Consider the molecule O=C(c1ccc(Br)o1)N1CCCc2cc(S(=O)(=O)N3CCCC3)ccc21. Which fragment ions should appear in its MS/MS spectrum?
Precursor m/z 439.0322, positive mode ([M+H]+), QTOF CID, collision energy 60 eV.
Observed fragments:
30-100%: m/z 172.924
5-30%: m/z 154.065,168.081,169.089,196.075,303.997
